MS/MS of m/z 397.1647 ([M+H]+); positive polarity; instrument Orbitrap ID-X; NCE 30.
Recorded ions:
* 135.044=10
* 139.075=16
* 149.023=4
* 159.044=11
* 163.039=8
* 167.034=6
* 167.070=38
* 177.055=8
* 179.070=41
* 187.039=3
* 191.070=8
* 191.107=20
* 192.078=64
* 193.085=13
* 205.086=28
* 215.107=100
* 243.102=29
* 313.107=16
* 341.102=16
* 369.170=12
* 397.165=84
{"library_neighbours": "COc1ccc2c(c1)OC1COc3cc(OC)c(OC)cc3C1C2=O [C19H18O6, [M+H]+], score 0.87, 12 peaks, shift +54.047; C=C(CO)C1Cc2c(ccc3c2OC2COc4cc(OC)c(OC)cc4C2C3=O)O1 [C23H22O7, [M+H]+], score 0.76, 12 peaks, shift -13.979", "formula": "C23H24O6", "fragments": "341.102 C19H17O6+, 243.102 C15H15O3+, 215.107 C14H15O2+, 205.086 C12H13O3+, 192.078 C11H12O3+, 191.107 C12H15O2+, 179.070 C10H11O3+, 167.070 C9H11O3+", "class": "Phenylpropanoids and polyketides > Isoflavonoids", "np_class": "Shikimates and Phenylpropanoids > Isoflavonoids", "smiles": "COc1cc2c(cc1OC)C1C(=O)c3ccc4c(c3OC1CO2)CC(C(C)C)O4", "name": "Dihydrorotenone"}
